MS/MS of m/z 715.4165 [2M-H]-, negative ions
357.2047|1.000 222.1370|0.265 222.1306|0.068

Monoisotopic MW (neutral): 358.2117. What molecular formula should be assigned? C18H26N6O2. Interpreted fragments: 357.2047 C18H25N6O2-, 222.1370 C10H16N5O-. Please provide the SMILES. CN(Cc1cc(=O)[nH]c(N)n1)C1CCN(C(=O)CCCn2cccc2)C1. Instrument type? Bruker timsTOF Pro 2. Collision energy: 60 eV. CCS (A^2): 263.8.
